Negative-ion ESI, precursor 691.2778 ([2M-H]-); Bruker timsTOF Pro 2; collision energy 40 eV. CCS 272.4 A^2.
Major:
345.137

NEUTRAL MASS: 346.1430
FORMULA: C20H18N4O2
